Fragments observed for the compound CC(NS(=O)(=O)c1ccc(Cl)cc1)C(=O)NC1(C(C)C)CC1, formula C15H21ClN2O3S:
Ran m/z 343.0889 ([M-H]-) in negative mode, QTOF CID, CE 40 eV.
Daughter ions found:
#Mass  Abundance  Ion
189.973  100  C6H5ClNO2S-
174.962  32  C6H4ClO2S-
111.000  12  C6H4Cl-
126.011  11
343.088  10  C15H20ClN2O3S-
215.989  7  C8H7ClNO2S-
